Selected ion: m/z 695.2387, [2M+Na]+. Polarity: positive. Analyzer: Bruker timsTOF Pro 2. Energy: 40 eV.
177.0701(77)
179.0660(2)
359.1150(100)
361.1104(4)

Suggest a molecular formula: C15H20N4O3S. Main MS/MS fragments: 359.1150 C15H20N4NaO3S+. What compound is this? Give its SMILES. Cc1cccc(-c2nc(CN3CCN(S(C)(=O)=O)CC3)no2)c1.
